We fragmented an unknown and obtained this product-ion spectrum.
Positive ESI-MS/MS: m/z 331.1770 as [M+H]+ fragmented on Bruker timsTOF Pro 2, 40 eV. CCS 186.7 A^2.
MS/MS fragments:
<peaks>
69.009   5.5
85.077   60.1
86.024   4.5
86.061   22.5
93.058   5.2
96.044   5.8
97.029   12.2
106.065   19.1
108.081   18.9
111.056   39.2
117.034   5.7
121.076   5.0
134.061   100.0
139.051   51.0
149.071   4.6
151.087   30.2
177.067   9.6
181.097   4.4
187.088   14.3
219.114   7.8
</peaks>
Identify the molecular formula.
C17H22N4O3
Annotated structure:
CCCc1noc(CCCC(=O)Nc2ccc(C(N)=O)c(C)c2)n1
